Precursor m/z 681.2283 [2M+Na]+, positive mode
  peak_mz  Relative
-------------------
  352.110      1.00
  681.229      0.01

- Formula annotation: C17H19N3O2S
- Write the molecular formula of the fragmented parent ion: C34H38N6NaO4S2+
- Which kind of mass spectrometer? Bruker timsTOF Pro 2
- Which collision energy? 20 eV
- Collision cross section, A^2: 244.3
